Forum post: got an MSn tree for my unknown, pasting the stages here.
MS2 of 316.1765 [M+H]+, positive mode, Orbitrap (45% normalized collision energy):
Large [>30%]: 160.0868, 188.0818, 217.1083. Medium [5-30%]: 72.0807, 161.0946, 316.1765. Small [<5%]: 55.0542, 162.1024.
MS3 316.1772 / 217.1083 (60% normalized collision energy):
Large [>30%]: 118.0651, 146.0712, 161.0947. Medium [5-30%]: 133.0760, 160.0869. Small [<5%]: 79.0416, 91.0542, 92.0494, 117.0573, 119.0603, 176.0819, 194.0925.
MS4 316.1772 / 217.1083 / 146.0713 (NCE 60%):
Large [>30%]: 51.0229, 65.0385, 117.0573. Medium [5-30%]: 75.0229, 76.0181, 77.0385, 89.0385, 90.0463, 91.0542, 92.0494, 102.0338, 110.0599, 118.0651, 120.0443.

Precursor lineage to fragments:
C16H22N5O2+, minus C5H9NO gives C11H13N4O+, minus C3H5NO gives C8H8N3+
Proposed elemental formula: C16H21N5O2. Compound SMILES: Cc1cc(C(=O)N2CC(=O)NCC2(C)C)c2c(C)nn(C)c2n1.
